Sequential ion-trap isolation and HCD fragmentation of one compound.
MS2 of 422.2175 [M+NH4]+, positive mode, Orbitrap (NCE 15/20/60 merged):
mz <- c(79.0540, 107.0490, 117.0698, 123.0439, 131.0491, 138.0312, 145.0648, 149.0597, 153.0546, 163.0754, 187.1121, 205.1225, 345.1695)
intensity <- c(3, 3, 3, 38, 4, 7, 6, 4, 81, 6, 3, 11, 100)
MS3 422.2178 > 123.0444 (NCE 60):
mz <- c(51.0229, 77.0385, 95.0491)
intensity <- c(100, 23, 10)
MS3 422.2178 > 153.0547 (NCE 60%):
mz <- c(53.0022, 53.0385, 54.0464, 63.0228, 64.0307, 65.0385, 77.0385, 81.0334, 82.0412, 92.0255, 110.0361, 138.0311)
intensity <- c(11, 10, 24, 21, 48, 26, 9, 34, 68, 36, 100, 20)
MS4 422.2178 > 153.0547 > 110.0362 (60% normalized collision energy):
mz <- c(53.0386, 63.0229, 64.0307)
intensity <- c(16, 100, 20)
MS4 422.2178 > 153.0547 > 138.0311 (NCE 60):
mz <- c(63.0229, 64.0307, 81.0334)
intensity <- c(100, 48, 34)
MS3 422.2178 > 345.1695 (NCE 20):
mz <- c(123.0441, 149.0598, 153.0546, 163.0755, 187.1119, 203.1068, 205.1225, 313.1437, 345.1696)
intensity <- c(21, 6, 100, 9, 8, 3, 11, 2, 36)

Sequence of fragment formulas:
C22H32NO7+ -(C15H25NO5)-> C7H7O2+
C22H32NO7+ -(C14H23NO4)-> C8H9O3+ -(C2H3O)-> C6H6O2+
C22H32NO7+ -(C14H23NO4)-> C8H9O3+ -(CH3)-> C7H6O3+
C22H32NO7+ -(C2H7NO2)-> C20H25O5+
formula: C22H28O7
smiles: COc1cc(CCC(CCCCc2ccc(O)c(O)c2)OC(C)=O)cc(O)c1O
